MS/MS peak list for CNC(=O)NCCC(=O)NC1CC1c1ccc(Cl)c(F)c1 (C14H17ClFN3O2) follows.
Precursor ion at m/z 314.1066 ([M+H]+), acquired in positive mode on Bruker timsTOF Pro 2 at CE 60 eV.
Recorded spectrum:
{"moz": [134.0528, 133.0449, 143.0062, 169.0212, 171.0245, 107.0300, 186.0485, 151.0791, 167.0058], "int": [999, 524, 281, 55, 32, 29, 29, 28, 26], "ion": ["C9H7F+", "C9H6F+", "C7H5ClF+", "C9H7ClF+", "C11H4FO+", "C7H4F+", "C9H10ClFN+", "C9H10FN+", "C9H5ClF+"]}
